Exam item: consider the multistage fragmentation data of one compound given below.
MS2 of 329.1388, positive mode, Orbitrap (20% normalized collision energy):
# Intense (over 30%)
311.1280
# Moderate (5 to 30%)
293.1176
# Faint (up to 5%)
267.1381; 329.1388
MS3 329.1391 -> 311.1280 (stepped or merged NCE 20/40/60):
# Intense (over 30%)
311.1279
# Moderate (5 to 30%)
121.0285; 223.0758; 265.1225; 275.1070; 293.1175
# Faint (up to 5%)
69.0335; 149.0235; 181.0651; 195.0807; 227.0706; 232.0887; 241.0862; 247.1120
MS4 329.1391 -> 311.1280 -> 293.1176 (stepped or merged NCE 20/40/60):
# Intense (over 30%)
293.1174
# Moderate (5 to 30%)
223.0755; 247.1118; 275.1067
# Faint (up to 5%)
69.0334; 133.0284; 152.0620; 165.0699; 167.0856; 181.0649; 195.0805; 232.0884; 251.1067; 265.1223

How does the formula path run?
C19H21O5+ -(H2O)-> C19H19O4+ -(H2O)-> C19H17O3+
Q: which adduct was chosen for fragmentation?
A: [M+H]+
Q: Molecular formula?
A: C19H20O5
Q: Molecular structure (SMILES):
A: CC1CC(=O)C2=C(CCC3(O)C2C(=O)c2cccc(O)c2C3O)C1
Q: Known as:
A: Panglimycin C
